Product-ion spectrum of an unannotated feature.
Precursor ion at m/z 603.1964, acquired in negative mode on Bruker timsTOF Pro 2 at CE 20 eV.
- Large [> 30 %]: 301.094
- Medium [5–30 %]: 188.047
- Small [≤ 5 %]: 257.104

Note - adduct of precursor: [2M-H]-
Which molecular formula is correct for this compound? C14H14N4O4
Elucidated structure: O=C(O)C1COCCN1C(=O)c1ccc(-n2cncn2)cc1
